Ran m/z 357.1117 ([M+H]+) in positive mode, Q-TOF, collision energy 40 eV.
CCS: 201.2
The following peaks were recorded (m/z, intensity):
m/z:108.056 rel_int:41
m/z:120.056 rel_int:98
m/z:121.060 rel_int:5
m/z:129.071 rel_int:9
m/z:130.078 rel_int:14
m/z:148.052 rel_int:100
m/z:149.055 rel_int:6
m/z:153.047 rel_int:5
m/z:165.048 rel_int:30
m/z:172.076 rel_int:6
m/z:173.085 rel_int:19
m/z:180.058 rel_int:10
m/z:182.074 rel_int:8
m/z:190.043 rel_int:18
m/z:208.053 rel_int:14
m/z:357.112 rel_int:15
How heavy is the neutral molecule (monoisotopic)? 356.1040. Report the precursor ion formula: C18H18ClN4O2+. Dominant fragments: 208.053 C11H11ClNO+, 190.043 C11H9ClN+, 165.048 C10H10Cl+, 120.056 C6H6N3+, 108.056 C5H6N3+. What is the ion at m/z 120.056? C6H6N3+. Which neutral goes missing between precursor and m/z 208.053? C7H7N3O. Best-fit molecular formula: C18H17ClN4O2. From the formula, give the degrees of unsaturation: 12. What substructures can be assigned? amide, benzene ring, pyrazole, aryl chloride. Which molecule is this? 6-chloro-8-methyl-2-[3-(1-methyl-1H-pyrazol-4-yl)-1,2-oxazole-5-carbonyl]-1,2,3,4-tetrahydroisoquinoline. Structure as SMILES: Cc1cc(Cl)cc2c1CN(C(=O)c1cc(-c3cnn(C)c3)no1)CC2.
